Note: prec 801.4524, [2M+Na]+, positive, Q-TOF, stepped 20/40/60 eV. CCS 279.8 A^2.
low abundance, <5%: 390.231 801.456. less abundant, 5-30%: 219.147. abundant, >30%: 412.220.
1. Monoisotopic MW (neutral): 389.2315
2. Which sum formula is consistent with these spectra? C21H31N3O4
3. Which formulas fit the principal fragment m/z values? 412.220 C21H31N3NaO4+, 219.147 C11H20N2NaO+
4. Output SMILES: CCOC(=O)c1c(C)[nH]c(C(=O)N2CCN(C(=O)CC3CCCC3)CC2)c1C
